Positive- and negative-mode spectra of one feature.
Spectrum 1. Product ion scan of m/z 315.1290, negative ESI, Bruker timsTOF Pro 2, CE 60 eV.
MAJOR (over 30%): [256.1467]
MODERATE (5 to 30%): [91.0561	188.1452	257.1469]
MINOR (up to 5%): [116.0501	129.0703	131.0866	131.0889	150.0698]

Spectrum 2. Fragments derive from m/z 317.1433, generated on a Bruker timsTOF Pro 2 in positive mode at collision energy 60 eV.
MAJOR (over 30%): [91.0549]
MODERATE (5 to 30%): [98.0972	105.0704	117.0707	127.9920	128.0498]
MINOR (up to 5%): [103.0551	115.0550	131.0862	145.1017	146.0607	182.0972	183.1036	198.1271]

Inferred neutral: 316.1363 from 315.1290 as [M-H]-, 316.1360 from 317.1433 as [M+H]+
1. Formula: C16H20N4OS
2. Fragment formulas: from the [M-H]- precursor, 188.1452 C13H18N-, 116.0501 C8H6N-, 91.0561 C7H7-
3. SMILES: C1(c2ccccc2)CN(C(=O)Nc2nncs2)CCC1(C)C
4. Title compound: 4,4-dimethyl-3-phenyl-N-(1,3,4-thiadiazol-2-yl)piperidine-1-carboxamide
